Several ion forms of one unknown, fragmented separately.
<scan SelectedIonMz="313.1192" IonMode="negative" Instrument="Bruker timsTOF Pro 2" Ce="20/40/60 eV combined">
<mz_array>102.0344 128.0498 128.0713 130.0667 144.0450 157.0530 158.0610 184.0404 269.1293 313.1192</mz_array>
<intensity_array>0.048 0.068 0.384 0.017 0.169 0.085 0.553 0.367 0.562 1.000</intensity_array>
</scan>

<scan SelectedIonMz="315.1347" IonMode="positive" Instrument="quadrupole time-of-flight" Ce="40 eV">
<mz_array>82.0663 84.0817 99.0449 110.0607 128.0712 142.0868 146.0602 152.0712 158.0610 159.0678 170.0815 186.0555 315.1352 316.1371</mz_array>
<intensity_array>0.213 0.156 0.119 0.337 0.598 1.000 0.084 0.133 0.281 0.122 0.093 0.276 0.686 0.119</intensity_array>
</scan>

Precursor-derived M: 314.1265 from 313.1192 as [M-H]-; 314.1274 from 315.1347 as [M+H]+.
Formula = C17H18N2O4
Fragments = from the [M+H]+ precursor, 186.0555 C11H8NO2+; 158.0610 C10H8NO+; 142.0868 C7H12NO2+; 128.0712 C6H10NO2+; 110.0607 C6H8NO+
Smiles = O=C(O)C1CCCN(C(=O)Cn2ccc(=O)c3ccccc32)C1
